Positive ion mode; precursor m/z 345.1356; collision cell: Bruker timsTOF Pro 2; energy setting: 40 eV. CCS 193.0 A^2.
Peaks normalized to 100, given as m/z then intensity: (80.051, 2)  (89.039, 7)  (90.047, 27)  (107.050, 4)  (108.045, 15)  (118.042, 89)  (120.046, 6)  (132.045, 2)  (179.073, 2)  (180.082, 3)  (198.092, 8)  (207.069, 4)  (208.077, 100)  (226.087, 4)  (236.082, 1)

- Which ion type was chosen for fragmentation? [M+H]+
- what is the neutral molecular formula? C20H16N4O2
- Identify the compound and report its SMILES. O=C(Nc1ccccc1O)c1ccc(Cn2nnc3ccccc32)cc1
